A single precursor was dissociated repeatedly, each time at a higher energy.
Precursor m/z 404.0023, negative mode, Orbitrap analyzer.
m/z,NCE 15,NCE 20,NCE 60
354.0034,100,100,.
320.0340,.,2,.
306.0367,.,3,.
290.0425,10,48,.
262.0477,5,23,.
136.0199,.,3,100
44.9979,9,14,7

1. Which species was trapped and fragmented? [M-H]-
2. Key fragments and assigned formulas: 290.0425 C15H7F3NO2-, 262.0477 C14H7F3NO-, 136.0199 C7H3FNO-
3. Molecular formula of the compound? C16H8F5NO4S
4. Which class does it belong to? Ethers
5. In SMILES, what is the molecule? N#Cc1cc(F)cc(Oc2ccc3c(c2C(F)F)C(O)C(F)(F)S3(=O)=O)c1
6. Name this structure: HIF-2alpha-IN-1
